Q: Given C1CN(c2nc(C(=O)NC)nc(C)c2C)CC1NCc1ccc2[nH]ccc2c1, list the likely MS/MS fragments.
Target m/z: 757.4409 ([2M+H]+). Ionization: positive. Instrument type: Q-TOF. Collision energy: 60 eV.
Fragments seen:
[130.066,13%]; [250.166,100%]
Ion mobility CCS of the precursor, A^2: 267.7
